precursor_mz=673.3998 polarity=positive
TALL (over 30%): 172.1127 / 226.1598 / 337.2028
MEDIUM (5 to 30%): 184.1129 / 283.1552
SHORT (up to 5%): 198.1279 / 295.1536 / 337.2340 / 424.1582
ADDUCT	[2M+H]+
FORMULA	C20H24N4O
GROUPS	amide, benzene ring, indole, pyrazole
SMILES	Cc1ccc2c(CCNC(=O)c3ccnn3C3CCC3)cn(C)c2c1
INSTRUMENT	Bruker timsTOF Pro 2
COLLISION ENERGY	stepped 20/40/60 eV
CCS	257.4
